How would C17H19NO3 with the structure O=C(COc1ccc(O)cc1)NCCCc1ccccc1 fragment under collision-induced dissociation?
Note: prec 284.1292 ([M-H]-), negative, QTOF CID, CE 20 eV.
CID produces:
108.022:0.359
122.036:0.021
123.045:0.850
149.025:0.157
284.130:1.000
